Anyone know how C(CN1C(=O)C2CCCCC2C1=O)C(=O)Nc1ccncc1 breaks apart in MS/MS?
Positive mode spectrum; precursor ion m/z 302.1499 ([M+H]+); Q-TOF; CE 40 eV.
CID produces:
#	Peak m/z	I
1	95.0611	999
2	166.0870	203
3	96.0451	96
4	154.0866	87
5	149.0717	74
6	208.0974	41
7	180.1031	26
8	78.0344	23
9	81.0702	20
